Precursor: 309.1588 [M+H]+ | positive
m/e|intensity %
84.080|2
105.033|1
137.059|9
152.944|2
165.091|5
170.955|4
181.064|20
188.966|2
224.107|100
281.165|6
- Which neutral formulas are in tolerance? C14H21ClN6 (-0.3 ppm), C16H24ClF3 (-1.1 ppm), C9H18F2N8O2 (-1.8 ppm), C19H20N2O2 (-3.1 ppm), C12H25FN4S2 (+3.4 ppm); 14 CHNOPSFCl formulas within 5 ppm
- Which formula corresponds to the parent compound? C19H20N2O2
- Fragment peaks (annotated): 281.165 C18H21N2O+, 224.107 C15H14NO+, 181.064 C13H9O+
- What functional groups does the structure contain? amide; lactam; benzene ring; piperazine
- Elucidated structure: CCC1C(=O)NCCN1C(=O)c1ccc(-c2ccccc2)cc1
- MS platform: Orbitrap ID-X
- CE: 30% (normalized)
